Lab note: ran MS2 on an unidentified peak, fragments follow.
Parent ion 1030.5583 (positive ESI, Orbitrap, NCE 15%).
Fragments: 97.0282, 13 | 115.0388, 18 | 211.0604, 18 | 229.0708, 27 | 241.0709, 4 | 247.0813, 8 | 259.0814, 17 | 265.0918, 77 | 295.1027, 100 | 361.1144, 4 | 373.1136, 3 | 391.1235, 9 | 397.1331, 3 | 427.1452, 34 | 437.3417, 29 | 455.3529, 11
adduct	[M+NH4]+
formula	C51H80O20
class	Lipids and lipid-like molecules > Prenol lipids > Terpene glycosides
smiles	C=C1CCC2(C(=O)O)CCC3(C)C(=CCC4C5(C)CCC(OC6OC(COC7OCC(O)C(OC8OCC(O)C(O)C8O)C7O)C(OC7OCC(O)C(O)C7O)C(O)C6O)C(C)(C)C5CCC43C)C2C1C
